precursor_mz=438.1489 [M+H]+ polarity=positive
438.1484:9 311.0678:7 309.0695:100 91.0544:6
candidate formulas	C23H23N3O4S (+1.6 ppm), C15H22ClF2N7O4 (+6.0 ppm), C14H31NO10S2 (+6.1 ppm), C27H15N7 (+6.2 ppm), C19H25ClN5O3P (+7.5 ppm); 210 CHNOPSFCl formulas within 10 ppm
formula	C23H23N3O4S
fragments	309.0695 C17H13N2O2S+; 91.0544 C7H7+
smiles	O=C(O)C1CCN(C(=O)CSc2nc3ccccc3c(=O)n2Cc2ccccc2)CC1
name	1-{2-[(3-benzyl-4-oxo-3,4-dihydroquinazolin-2-yl)sulfanyl]acetyl}piperidine-4-carboxylic acid
instrument	Bruker timsTOF Pro 2
collision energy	20 eV
ccs	203.5
